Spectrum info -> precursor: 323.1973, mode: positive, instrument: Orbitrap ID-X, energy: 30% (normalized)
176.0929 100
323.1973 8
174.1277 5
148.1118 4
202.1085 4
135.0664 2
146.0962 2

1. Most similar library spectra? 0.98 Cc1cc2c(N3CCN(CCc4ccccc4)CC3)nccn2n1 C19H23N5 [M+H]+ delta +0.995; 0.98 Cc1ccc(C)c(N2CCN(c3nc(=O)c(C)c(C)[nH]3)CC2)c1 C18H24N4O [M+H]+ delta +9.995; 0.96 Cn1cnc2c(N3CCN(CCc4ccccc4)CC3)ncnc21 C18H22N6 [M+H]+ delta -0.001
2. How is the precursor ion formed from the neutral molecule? [M+H]+
3. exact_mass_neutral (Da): 322.1906
4. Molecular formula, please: C18H22N6
5. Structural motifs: aniline nitrogen, benzene ring, piperazine
6. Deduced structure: Cc1cccc(N2CCN(c3nccn4c(C)nnc34)CC2)c1C
